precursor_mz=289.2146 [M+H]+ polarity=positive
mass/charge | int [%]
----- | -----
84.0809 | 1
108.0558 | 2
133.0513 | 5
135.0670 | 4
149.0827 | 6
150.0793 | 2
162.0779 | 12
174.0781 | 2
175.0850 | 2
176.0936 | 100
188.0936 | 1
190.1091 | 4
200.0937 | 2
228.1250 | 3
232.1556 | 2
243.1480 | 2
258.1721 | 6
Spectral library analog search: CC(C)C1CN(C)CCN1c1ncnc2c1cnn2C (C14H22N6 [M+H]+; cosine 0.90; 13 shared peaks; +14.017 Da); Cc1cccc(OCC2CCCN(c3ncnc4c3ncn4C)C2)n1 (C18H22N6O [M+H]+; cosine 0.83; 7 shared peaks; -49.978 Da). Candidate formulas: C12H25FN6O (-0.2 ppm), C14H29ClN4 (-2.6 ppm), C15H24N6 (+3.7 ppm), C12H28N6S (-8.0 ppm), C16H29FO3 (-9.5 ppm); 8 CHNOPSFCl formulas within 10 ppm. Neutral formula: C15H24N6. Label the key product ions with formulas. 258.1721 C14H20N5+, 228.1250 C12H14N5+, 190.1091 C9H12N5+, 176.0936 C8H10N5+, 162.0779 C7H8N5+, 135.0670 C6H7N4+, 133.0513 C6H5N4+. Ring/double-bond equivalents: 7. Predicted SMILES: C1C(C(C)(C)C)N(C)CCN1c1ncnc2c1ncn2C. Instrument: Bruker timsTOF Pro 2. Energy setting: 40 eV. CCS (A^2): 169.4.
